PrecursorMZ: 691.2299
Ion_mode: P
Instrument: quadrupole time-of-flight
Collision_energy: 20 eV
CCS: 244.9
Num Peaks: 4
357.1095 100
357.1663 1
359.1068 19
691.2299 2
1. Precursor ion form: [2M+Na]+
2. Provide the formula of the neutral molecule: C16H19ClN4O2
